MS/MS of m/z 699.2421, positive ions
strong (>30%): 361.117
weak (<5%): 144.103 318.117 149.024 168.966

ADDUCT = [2M+Na]+
FORMULA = C19H18N2O4
SMILES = CN(C(=O)c1cccc2c1OCO2)C1CCN(c2ccccc2)C1=O
INSTRUMENT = Bruker timsTOF Pro 2
COLLISION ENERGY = 60 eV
CCS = 245.1
